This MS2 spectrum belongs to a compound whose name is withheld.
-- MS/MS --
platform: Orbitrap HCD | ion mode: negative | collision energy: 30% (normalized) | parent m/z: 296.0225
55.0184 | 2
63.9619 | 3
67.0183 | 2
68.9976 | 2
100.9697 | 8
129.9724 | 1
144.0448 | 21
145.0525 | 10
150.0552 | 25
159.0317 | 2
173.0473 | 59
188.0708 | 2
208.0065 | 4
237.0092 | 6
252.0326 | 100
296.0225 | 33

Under [M-H]-, neutral M equals 296.0225 + 1.0073 = 297.0298 Da.
How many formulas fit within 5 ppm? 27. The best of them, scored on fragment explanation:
C13H12FNO2S2 +1.4 ppm, 55%
C10H13F2NO3S2 -2.4 ppm, 64%
C15H8ClN3O2 -2.5 ppm, 82%
C12H11NO6S -3.1 ppm, 100%
Peak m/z 150.0552 is consistent with C8H8NO2-, a subformula of C12H11NO6S but not of C15H8ClN3O2.
Fragment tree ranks C12H11NO6S first (-3.1 ppm, RDBE 8).
MS2 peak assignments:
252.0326 C11H10NO4S-, loss of carbon dioxide (CO2)
237.0092 C10H7NO4S-, loss of C2H3O2
208.0065 C9H6NO3S-, loss of C3H4O3
150.0552 C8H8NO2-, loss of C4H2O4S
100.9697 C3HO2S-, loss of C9H9NO4
For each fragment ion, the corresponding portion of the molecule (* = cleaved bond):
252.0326 *c1ccc(OC)cc1NS(=O)(=O)c1ccoc1
237.0092 *Oc1ccc(*)c(NS(=O)(=O)c2ccoc2)c1
150.0552 *Nc1cc(OC)ccc1C(*)=O
Output: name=2-(furan-3-sulfonamido)-4-methoxybenzoic acid; formula=C12H11NO6S; smiles=COc1ccc(C(=O)O)c(NS(=O)(=O)c2ccoc2)c1
